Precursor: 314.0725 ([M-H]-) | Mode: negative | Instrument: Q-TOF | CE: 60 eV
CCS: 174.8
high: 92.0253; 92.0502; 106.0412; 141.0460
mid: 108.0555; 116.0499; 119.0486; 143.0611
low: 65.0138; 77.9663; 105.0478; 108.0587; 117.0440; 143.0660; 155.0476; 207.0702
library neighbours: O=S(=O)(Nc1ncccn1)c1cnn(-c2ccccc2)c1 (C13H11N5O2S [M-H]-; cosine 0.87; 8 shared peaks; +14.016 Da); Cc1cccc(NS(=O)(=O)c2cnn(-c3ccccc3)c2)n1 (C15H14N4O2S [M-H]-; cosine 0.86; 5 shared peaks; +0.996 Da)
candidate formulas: C14H13N5O2S (+2.5 ppm), C12H18N3O3PS (-2.8 ppm), C11H17N5O2S2 (-8.2 ppm), C13H18Cl2F3N (+9.3 ppm); 59 CHNOPSFCl formulas within 10 ppm
formula: C14H13N5O2S
precursor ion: C14H12N5O2S-
smiles: Cc1ccnc(NS(=O)(=O)c2cnn(-c3ccccc3)c2)n1
